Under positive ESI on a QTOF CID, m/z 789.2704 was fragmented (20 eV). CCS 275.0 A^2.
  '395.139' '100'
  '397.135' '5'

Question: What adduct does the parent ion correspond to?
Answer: [2M+H]+
Question: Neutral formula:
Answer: C17H22N4O5S
Question: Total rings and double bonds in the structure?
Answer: 9
